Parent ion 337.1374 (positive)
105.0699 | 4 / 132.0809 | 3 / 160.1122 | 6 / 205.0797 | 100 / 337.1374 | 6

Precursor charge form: [M+H]+
Mass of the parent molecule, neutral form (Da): 336.1296
Candidate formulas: C20H20N2OS (+1.5 ppm), C12H21F5N2OS (+1.9 ppm), C19H22ClFO2 (+2.6 ppm), C17H18F6 (-3.4 ppm); 32 CHNOPSFCl formulas within 5 ppm
Give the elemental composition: C20H20N2OS
Proposed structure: CCN(C(=O)CCc1ccccc1)c1nc(-c2ccccc2)cs1
MS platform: Orbitrap ID-X
Collision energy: NCE 30
